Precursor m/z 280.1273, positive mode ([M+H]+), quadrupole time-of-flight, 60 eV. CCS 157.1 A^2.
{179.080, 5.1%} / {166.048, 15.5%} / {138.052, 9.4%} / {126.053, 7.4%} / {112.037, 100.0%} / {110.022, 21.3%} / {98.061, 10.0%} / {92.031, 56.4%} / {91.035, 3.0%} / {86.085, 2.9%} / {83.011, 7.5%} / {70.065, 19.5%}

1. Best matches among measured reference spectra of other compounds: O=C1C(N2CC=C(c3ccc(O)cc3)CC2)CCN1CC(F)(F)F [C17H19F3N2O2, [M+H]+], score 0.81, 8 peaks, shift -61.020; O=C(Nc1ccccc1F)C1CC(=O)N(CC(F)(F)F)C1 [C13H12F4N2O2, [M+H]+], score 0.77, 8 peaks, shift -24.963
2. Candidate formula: C11H16F3N3O2
3. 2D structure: CC1C(=O)NCCN1C1CCN(CC(F)(F)F)C1=O
